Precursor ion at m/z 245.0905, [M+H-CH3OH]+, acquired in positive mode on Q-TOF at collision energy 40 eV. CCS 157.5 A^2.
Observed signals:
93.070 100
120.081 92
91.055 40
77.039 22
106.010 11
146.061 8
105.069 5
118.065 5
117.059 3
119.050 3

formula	C12H15F3N2O2
smiles	FC(F)(F)CNC(=O)NCc1ccccc1COC
